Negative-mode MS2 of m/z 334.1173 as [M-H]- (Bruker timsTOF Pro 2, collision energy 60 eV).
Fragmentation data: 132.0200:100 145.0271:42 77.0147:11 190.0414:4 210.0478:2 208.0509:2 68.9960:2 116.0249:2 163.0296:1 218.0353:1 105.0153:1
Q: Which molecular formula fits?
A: C17H16F3N3O
Q: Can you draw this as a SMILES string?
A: CC(C)(C)n1cc(C#N)cc1NC(=O)c1ccccc1C(F)(F)F
Q: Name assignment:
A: N-(1-tert-butyl-4-cyano-1H-pyrrol-2-yl)-2-(trifluoromethyl)benzamide
